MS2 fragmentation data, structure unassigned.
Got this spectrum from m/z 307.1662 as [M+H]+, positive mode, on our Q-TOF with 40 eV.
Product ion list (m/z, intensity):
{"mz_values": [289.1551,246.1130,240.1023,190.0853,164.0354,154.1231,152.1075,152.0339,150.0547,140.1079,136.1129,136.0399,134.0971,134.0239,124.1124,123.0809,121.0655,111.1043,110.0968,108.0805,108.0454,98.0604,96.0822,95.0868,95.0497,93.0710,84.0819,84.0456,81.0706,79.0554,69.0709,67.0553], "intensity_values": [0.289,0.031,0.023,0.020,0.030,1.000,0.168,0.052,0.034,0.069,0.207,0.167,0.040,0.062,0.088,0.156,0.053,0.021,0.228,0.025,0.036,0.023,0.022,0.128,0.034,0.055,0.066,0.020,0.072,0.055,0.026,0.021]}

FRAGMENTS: 289.1551 C16H21N2O3+; 154.1231 C9H16NO+; 110.0968 C7H12N+
DIAGNOSTIC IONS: 84.0819 = tetrahydropyridinium (piperidine type)
FORMULA: C16H22N2O4
SMILES: CN1CCCCC1CCC(=O)Nc1ccc(O)c(C(=O)O)c1
NAME: 2-hydroxy-5-[3-(1-methylpiperidin-2-yl)propanamido]benzoic acid
